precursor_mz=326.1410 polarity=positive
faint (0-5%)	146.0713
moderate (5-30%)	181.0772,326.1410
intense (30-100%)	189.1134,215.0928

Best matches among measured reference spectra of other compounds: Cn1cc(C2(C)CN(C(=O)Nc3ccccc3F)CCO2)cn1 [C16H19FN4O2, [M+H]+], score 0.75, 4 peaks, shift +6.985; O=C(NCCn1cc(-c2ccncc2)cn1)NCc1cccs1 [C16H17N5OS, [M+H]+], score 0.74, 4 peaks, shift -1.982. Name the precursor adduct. [M+H]+. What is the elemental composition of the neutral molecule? C17H16FN5O. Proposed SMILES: O=C(NCCn1ccc(-c2ccccn2)n1)Nc1ccc(F)cc1. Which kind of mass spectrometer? Orbitrap ID-X. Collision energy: 20% (normalized).
